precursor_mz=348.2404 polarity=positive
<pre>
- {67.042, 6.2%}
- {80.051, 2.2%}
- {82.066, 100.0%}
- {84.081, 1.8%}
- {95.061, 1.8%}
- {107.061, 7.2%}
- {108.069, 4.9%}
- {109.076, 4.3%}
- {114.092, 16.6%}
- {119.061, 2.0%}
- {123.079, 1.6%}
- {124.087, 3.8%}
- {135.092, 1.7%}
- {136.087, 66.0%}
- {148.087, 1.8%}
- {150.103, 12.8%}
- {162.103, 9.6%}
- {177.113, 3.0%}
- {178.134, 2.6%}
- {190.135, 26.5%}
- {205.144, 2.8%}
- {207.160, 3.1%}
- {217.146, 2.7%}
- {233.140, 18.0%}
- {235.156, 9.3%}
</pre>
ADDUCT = [M+H]+
FORMULA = C18H29N5O2
FRAGMENTS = 190.135 C11H16N3+; 136.087 C7H10N3+; 82.066 C5H8N+
SMILES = COC1CC(C(=O)NC2CCN(c3cc(C)nc(C)n3)CC2)N(C)C1
INSTRUMENT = Bruker timsTOF Pro 2
COLLISION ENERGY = 60 eV
CCS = 191.4
